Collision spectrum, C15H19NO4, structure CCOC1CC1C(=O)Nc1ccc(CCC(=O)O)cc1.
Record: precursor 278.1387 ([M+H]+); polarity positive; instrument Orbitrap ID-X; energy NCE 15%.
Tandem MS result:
m/z|RA
85.0284|374
106.0651|70
113.0597|33
148.0757|51
166.0864|75
172.0759|1000
186.0915|24
190.0864|100
204.1018|20
214.0866|71
218.1179|414
232.0971|628
250.1078|38
260.1284|56
278.1392|504
